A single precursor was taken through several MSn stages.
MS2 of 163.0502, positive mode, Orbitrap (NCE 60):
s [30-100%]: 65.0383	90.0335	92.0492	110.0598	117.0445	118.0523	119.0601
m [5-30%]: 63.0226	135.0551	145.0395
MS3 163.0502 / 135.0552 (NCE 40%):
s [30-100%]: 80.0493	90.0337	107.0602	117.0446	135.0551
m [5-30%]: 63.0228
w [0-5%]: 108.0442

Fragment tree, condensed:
C8H7N2O2+, minus CO gives C7H7N2O+
Precursor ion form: [M+H]+
Top-ranked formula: C8H6N2O2
2D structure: O=C(O)c1c[nH]c2ncccc12
